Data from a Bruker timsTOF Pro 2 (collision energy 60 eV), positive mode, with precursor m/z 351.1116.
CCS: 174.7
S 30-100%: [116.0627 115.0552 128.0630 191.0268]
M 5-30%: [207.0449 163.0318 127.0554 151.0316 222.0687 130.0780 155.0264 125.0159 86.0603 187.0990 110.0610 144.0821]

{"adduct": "[M+H]+", "candidate_formulas": "C13H26ClF2O2PS (-1.3 ppm), C17H19ClN2O4 (+2.8 ppm), C17H22Cl2F2O (+7.8 ppm); 106 CHNOPSFCl formulas within 10 ppm", "formula": "C17H19ClN2O4", "fragments": "222.0687 C12H13ClNO+, 191.0268 C11H8ClO+, 163.0318 C10H8Cl+, 155.0264 C8H8ClO+, 151.0316 C9H8Cl+, 125.0159 C7H6Cl+, 116.0627 C9H8+, 115.0552 C9H7+", "smiles": "Cc1noc(C)c1N(C)C(=O)CC(C)(C(=O)O)c1ccc(Cl)cc1", "name": "2-(4-chlorophenyl)-3-[(3,5-dimethyl-1,2-oxazol-4-yl)(methyl)carbamoyl]-2-methylpropanoic acid"}
